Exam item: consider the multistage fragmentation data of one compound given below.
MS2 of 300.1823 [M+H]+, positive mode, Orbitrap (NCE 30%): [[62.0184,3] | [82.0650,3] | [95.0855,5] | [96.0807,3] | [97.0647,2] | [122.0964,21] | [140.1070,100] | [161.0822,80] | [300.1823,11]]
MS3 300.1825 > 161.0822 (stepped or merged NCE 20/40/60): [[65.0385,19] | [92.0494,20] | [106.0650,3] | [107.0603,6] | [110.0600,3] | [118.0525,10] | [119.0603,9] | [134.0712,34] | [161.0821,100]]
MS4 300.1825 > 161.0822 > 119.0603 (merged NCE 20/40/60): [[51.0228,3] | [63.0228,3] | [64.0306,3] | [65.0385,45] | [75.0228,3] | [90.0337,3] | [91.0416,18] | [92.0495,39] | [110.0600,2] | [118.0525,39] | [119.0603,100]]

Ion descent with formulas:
C16H22N5O+ -(C8H13NO)-> C8H9N4+ -(CH2N2)-> C7H7N2+
1. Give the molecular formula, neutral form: C16H21N5O
2. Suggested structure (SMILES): O=C(CCC1CCNCC1)Nc1ccc(-c2ncn[nH]2)cc1
